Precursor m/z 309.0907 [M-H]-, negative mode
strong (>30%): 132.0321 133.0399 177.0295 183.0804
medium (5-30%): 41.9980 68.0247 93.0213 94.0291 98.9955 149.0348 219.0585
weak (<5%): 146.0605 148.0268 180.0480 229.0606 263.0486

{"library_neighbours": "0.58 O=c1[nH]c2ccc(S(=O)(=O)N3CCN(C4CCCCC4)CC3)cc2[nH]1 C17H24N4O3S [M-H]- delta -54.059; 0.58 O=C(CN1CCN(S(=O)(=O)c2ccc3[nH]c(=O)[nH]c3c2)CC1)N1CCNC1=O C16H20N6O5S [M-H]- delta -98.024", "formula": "C14H18N2O4S", "fragments": "219.0585 C11H11N2OS-, 177.0295 C8H5N2O3-, 133.0399 C7H5N2O-, 132.0321 C7H4N2O-, 94.0291 C5H4NO-", "smiles": "CCOC(=O)CNC(=O)c1ccnc(OC2CCSC2)c1", "instrument": "Orbitrap ID-X", "collision_energy": "NCE 60%"}
